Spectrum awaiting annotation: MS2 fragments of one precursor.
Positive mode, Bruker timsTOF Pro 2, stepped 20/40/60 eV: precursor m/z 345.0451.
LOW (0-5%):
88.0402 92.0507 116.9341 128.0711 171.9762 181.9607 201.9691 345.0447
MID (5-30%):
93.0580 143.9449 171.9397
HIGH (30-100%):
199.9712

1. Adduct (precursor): [M+H]+
2. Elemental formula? C13H17BrN2O4
3. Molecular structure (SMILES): CCn1cc(Br)cc1C(=O)N1CCOC(CC(=O)O)C1
